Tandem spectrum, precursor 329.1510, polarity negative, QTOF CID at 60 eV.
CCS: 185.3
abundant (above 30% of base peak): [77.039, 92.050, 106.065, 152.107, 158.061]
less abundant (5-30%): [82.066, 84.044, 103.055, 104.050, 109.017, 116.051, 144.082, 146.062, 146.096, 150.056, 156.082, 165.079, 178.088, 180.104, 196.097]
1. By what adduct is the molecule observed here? [M-H]-
2. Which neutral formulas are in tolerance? C18H22N2O4 (+1.0 ppm), C15H26ClF3O2 (+2.8 ppm), C11H19FN8O3 (+5.6 ppm), C10H27ClN6O2S (-6.7 ppm); 48 CHNOPSFCl formulas within 10 ppm
3. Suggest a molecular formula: C18H22N2O4
4. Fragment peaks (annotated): 158.061 C10H8NO-; 152.107 C9H14NO-; 106.065 C7H8N-; 92.050 C6H6N-; 77.039 C6H5-
5. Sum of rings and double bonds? 9
6. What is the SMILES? O=C(O)CN(C(=O)C1CC(=O)N(C2CCCC2)C1)c1ccccc1
